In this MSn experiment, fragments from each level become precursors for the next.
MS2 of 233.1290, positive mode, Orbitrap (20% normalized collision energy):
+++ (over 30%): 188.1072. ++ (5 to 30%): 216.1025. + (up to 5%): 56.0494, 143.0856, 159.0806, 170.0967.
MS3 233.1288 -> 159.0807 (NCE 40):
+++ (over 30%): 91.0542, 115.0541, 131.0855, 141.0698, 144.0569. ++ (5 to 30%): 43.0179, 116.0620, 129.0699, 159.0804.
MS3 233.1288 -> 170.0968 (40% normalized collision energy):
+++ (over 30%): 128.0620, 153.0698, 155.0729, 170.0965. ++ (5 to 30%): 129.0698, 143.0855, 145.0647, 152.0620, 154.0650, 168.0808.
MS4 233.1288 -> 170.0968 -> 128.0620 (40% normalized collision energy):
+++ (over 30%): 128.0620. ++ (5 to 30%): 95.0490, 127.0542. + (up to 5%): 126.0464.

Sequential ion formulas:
C13H17N2O2+ -(C2H6N2O)-> C11H11O+
C13H17N2O2+ -(CH5NO2)-> C12H12N+ -(C2H4N)-> C10H8+
ADDUCT	[M+H]+
FORMULA	C13H16N2O2
NAME	E1R
SMILES	c1(C2CC(=O)N(CC(N)=O)C2C)ccccc1
